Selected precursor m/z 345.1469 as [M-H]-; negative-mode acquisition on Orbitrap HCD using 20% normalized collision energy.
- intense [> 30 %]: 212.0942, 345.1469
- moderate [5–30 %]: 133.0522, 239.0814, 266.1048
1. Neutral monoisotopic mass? 346.1542
2. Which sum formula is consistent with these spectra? C19H18N6O
3. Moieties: amide, benzene ring, pyridine
4. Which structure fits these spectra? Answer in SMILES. CC1=C(C(=O)Nc2ccccc2C)C(c2cccnc2)n2ncnc2N1
